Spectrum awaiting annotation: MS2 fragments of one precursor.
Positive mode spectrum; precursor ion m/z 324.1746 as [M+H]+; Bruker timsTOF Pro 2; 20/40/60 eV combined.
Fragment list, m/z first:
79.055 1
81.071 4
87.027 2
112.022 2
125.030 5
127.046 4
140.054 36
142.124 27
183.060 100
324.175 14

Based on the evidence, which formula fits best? C16H25N3O2S. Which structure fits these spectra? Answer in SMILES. CCc1cnc(CCNC(=O)N2CCOCC3(CCC3)C2)s1.
